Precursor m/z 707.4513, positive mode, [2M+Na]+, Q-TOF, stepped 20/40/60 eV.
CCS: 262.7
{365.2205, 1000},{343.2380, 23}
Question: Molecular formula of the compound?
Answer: C21H30N2O2
Question: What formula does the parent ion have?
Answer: C42H60N4NaO4+
